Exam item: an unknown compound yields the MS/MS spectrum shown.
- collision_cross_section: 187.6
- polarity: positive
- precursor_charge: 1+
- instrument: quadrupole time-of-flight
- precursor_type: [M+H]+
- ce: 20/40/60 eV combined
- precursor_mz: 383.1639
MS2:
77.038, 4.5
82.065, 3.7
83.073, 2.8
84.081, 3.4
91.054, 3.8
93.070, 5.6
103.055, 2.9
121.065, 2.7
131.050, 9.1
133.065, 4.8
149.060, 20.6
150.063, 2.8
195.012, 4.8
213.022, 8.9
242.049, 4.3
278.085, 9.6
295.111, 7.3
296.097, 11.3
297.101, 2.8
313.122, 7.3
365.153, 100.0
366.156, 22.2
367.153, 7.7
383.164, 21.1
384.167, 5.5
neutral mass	382.1562
precursor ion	C18H27N2O5S+
fragments	365.153 C18H25N2O4S+, 296.097 C14H18NO4S+, 278.085 C14H16NO3S+, 149.060 C9H9O2+, 131.050 C9H7O+
neutral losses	H2O (water) to 365.153
diagnostic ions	77.038 = phenyl
formula	C18H26N2O5S
rdbe	7
groups	carboxylic acid; amide; sulfonamide; benzene ring; piperidine
smiles	c1(S(=O)(=O)N2CCCC(NC(=O)C(C)C)C2)ccc(C)c(C(=O)O)c1C
